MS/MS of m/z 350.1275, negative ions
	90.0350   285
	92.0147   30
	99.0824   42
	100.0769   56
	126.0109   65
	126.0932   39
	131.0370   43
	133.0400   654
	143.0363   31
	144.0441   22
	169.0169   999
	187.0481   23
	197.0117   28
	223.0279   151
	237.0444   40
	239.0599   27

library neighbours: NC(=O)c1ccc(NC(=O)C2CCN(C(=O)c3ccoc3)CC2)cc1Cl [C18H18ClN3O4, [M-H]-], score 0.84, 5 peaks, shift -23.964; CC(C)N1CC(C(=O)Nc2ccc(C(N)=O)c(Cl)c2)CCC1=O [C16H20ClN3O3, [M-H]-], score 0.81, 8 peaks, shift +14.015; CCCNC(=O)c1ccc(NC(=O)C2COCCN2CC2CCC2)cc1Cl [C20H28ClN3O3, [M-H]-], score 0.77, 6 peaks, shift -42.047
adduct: [M-H]-
candidate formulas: C17H22ClN3O3 (-0.5 ppm), C15H21ClF3N3O (+6.4 ppm), C15H19ClFN7 (-7.6 ppm), C17H22ClF4N (-8.3 ppm), C13H17F4N5O2 (+8.4 ppm); 63 CHNOPSFCl formulas within 10 ppm
formula: C17H22ClN3O3
fragments: 237.0444 C11H10ClN2O2-, 223.0279 C10H8ClN2O2-, 169.0169 C7H6ClN2O-, 133.0400 C7H5N2O-, 126.0109 C6H5ClN-, 100.0769 C5H10NO-, 99.0824 C6H11O-, 90.0350 C6H4N-
groups: amide; benzene ring; pyrrolidine; aryl chloride
smiles: O=C(N)c1ccc(NC(=O)C2CCCN2C(=O)C(C)(C)C)cc1Cl
name: N-(4-carbamoyl-3-chlorophenyl)-1-(2,2-dimethylpropanoyl)pyrrolidine-2-carboxamide
instrument: Bruker timsTOF Pro 2
collision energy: 60 eV
ccs: 187.6
